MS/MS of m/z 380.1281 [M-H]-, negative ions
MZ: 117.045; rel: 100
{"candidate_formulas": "C20H20ClN5O (-0.7 ppm), C12H23F4N3O4S (+2.2 ppm), C23H24ClNS (+9.4 ppm); 109 CHNOPSFCl formulas within 10 ppm", "formula": "C20H20ClN5O", "smiles": "O=C(c1cc(Cl)ccc1NCc1ncnn1-c1ccccc1)N1CCCC1", "instrument": "Bruker timsTOF Pro 2", "collision_energy": "40 eV", "ccs": "188.0"}
